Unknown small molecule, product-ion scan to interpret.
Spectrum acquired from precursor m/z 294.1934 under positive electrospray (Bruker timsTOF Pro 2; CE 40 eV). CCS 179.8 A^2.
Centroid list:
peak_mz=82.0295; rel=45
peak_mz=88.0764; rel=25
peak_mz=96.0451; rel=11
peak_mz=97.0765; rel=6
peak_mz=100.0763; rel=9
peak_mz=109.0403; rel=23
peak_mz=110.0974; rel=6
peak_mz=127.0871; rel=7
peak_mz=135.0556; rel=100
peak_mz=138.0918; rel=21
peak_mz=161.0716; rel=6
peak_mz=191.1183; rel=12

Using [M+H]+, the arithmetic 294.1934 - 1.0073 gives 293.1861 Da for M.
Tolerance 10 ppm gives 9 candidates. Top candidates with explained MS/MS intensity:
C11H24FN5O3 -0.7 ppm, 51%
C12H28N3O3P -2.4 ppm, 20%
C14H23N5O2 +3.2 ppm, 100%
C9H24ClN9 +6.2 ppm, 62%
C9H21F2N9 -9.1 ppm, 59%
C9H24ClN9 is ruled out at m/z 82.0295, a fragment that C14H23N5O2 explains as C4H4NO+.
best_formula=C14H23N5O2 ppm_error=+3.2 rdbe=6
Major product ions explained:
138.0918 C8H12NO+, loss of C6H12N4O
110.0974 C7H12N+, loss of C7H12N4O2
88.0764 C4H10NO+, loss of C10H14N4O
82.0295 C4H4NO+, loss of C10H20N4O
Solution: 2-[({1-[(2-tert-butyl-1,3-oxazol-4-yl)methyl]-1H-1,2,3-triazol-4-yl}methyl)(methyl)amino]ethan-1-ol (C14H23N5O2), SMILES CN(CCO)Cc1cn(Cc2coc(C(C)(C)C)n2)nn1.
Isomers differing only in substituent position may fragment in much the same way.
